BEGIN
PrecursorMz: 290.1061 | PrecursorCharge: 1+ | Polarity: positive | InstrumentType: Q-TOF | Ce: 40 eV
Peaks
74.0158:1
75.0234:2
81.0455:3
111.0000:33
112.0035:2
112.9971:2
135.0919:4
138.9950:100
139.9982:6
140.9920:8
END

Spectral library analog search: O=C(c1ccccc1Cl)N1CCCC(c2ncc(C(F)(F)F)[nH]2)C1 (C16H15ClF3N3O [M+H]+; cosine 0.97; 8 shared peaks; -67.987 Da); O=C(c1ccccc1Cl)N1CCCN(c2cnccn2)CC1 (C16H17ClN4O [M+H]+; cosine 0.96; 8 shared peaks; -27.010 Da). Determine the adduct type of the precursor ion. [M+H]+. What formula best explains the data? C15H16ClN3O. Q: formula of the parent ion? C15H17ClN3O+. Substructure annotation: amide, benzene ring, piperidine, pyrazole, aryl chloride. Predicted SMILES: O=C(c1ccc(Cl)cc1)N1CCCCC1c1cn[nH]c1.
